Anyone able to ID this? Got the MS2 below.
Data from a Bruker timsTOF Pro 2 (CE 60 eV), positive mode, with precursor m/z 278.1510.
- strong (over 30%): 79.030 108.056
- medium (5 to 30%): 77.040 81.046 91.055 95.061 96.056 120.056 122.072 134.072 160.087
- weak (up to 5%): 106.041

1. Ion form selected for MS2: [M+H]+
2. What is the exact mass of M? 277.1426
3. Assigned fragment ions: 134.072 C7H8N3+, 122.072 C6H8N3+, 108.056 C5H6N3+, 81.046 C4H5N2+, 79.030 C4H3N2+
4. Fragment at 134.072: C7H8N3+
5. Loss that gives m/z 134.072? C7H12O3
6. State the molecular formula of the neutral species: C14H19N3O3
7. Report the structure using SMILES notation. O=C(O)C1CCC(C2CCN(c3ncccn3)CC2)O1
